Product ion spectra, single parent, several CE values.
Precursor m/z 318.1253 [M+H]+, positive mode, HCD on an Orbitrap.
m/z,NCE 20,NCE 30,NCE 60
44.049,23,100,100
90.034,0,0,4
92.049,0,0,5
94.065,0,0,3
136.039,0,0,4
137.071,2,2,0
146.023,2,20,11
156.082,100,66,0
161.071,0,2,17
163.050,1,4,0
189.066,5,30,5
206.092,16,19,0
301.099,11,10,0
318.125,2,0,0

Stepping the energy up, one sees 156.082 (C8H11FNO+) lose its lead to 44.049 (C2H6N+).
Q: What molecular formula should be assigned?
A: C16H16FN3O3
Q: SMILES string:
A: NC(=O)c1cccc(NC(=O)NCCOc2ccc(F)cc2)c1
